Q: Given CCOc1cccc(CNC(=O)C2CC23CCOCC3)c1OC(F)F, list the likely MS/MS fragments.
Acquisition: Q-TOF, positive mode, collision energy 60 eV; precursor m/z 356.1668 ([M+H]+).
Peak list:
ABUNDANT: 77.0389 [C6H5+] / 91.0545 [C7H7+] / 123.0445 [C7H7O2+] / 151.0759 / 153.0349 [C8H6FO2+]
LESS ABUNDANT: 79.0547 [C6H7+] / 81.0698 [C6H9+] / 93.0703 [C7H9+] / 95.0494 [C6H7O+] / 105.0336 [C7H5O+] / 125.0398 [C7H6FO+] / 178.0866 [C10H12NO2+]
